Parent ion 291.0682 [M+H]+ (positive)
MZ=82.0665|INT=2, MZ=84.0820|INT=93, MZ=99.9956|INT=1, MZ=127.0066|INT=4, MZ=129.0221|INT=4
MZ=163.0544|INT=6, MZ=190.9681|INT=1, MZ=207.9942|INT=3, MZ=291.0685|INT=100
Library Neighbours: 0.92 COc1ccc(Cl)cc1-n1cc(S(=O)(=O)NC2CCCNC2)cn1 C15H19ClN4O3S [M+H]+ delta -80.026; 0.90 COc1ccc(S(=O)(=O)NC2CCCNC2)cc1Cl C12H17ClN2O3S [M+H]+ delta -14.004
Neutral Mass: 290.0604
Candidate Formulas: C10H15ClN4O2S (+1.7 ppm), C8H20ClN2O3PS (-4.0 ppm), C12H13ClF2N2O2 (-8.4 ppm), C13H11FN4OS (-9.8 ppm); 52 CHNOPSFCl formulas within 10 ppm
Formula: C10H15ClN4O2S
Precursor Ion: C10H16ClN4O2S+
Fragments: 163.0544 C5H11N2O2S+; 129.0221 C5H6ClN2+; 84.0820 C5H10N+
Smiles: Nc1ncc(Cl)cc1S(=O)(=O)NC1CCCNC1
Name: 2-amino-5-chloro-N-(piperidin-3-yl)pyridine-3-sulfonamide
Instrument: Bruker timsTOF Pro 2
Collision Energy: 20/40/60 eV combined
Ccs: 165.9
